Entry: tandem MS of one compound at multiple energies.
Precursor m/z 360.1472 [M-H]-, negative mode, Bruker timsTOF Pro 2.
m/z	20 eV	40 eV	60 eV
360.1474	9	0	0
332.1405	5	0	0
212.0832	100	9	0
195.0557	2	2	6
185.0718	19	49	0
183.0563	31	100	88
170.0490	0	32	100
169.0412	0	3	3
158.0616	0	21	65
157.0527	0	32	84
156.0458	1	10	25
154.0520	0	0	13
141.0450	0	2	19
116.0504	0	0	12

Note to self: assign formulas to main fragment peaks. 212.0832 C12H10N3O-; 185.0718 C11H9N2O-; 183.0563 C11H7N2O-; 158.0616 C10H8NO-; 157.0527 C8H5N4-; 156.0458 C10H6NO-; 154.0520 C10H6N2-; 141.0450 C9H5N2-
Neutral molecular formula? C20H19N5O2
Any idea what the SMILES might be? C#CCCC1(CCC(=O)N2CC(C#N)C3(C2)C(=O)Nc2ccccc23)N=N1
